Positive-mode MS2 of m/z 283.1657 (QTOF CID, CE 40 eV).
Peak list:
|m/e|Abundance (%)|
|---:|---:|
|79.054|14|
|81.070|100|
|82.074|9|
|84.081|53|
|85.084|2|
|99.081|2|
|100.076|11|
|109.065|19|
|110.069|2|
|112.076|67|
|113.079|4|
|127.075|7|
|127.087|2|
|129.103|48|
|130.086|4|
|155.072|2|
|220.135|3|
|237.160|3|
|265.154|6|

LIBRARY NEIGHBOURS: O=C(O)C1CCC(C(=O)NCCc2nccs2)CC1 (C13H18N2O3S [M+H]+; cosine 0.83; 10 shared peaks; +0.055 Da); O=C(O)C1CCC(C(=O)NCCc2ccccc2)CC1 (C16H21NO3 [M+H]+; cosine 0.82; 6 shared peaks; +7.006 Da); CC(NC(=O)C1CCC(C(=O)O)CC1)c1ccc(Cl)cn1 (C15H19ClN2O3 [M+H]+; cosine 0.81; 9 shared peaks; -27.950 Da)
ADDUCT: [M+H]+
FORMULA: C14H22N2O4
PRECURSOR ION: C14H23N2O4+
FRAGMENTS: 129.103 C6H13N2O+, 127.075 C7H11O2+, 112.076 C6H10NO+, 109.065 C7H9O+, 100.076 C5H10NO+, 84.081 C5H10N+, 81.070 C6H9+, 79.054 C6H7+
GROUPS: carboxylic acid, amide, piperidine
SMILES: NC(=O)C1CCCN(C(=O)C2CCCC(C(=O)O)C2)C1
